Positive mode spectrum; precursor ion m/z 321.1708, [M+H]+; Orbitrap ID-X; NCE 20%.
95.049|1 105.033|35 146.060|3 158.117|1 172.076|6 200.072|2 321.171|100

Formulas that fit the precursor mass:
C11H21F5N4O (-0.1 ppm), C19H20N4O (-0.6 ppm), C16H29FOS2 (-2.7 ppm), C18H24O5 (+3.6 ppm); 15 CHNOPSFCl formulas within 5 ppm
Molecular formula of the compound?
C19H20N4O
RDBE:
12
Compound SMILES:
CC(C)(C)c1cn2nc(C(=O)N3Cc4ccccc4C3)ccc2n1
